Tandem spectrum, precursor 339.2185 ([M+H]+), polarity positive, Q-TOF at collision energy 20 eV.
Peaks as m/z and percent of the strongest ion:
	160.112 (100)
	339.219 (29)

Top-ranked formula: C20H26N4O. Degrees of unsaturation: 10. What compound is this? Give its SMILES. CN(C)c1ccnc(C(=O)N(C)C2CCCN(c3ccccc3)C2)c1.
